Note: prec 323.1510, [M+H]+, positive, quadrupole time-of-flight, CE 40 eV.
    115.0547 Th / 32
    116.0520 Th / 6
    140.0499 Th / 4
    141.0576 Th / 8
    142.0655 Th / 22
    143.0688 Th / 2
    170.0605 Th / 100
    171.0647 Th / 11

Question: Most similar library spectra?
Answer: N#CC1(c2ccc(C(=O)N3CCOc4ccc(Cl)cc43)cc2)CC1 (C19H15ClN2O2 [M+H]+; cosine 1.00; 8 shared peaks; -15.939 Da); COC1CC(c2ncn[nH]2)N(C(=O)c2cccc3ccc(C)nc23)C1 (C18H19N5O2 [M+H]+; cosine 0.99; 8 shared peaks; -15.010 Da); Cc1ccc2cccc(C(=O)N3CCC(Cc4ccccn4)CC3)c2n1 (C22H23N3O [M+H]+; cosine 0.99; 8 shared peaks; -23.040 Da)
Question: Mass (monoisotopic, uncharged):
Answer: 322.1430
Question: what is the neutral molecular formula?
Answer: C18H18N4O2
Question: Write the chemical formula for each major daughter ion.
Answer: 170.0605 C11H8NO+; 142.0655 C10H8N+; 141.0576 C10H7N+; 140.0499 C10H6N+; 115.0547 C9H7+
Question: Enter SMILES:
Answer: N#CC1(c2ccc(C(=O)NC3CC(O)C3n3cccn3)cc2)CC1
